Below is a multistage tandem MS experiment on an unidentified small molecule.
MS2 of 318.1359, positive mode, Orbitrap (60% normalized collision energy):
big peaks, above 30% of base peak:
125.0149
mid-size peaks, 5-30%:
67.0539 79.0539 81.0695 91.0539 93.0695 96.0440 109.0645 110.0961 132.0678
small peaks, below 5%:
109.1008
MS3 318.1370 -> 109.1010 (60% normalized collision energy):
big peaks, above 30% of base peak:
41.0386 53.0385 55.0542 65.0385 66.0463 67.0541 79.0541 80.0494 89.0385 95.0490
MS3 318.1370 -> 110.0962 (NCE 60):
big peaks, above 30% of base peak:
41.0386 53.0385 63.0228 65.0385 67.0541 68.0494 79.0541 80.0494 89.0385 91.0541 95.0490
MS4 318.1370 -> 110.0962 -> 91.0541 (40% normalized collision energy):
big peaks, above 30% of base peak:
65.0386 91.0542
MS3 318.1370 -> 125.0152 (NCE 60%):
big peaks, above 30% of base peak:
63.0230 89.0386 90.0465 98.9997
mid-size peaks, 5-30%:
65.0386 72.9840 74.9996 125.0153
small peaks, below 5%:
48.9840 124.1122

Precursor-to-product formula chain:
C17H21ClN3O+ -(C9H8ClN3O)-> C8H13+
C17H21ClN3O+ -(C10H9ClN2O)-> C7H12N+ -(H5N)-> C7H7+
C17H21ClN3O+ -(C10H15N3O)-> C7H6Cl+
Precursor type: [M+H]+
What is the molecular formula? C17H20ClN3O
Connectivity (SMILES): Clc1ccc(Cc2noc(CC3CC4CCC(C3)N4)n2)cc1
